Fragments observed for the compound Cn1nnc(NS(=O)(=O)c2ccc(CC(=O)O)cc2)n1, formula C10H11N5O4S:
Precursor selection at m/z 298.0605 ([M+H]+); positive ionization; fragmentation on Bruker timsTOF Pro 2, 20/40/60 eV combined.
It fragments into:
(77.039,27) C6H5+
(79.055,19) C6H7+
(89.039,22) C7H5+
(90.046,11) C7H6+
(91.055,21) C7H7+
(99.054,8)
(106.066,12)
(117.058,18)
(135.044,10) C8H7O2+
(138.014,9)
(139.022,14) C7H7OS+
(141.001,33) C6H5O2S+
(183.012,100) C8H7O3S+
(188.094,97)
(252.056,8) C9H10N5O2S+
(298.061,79) C10H12N5O4S+
Collision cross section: 167.3
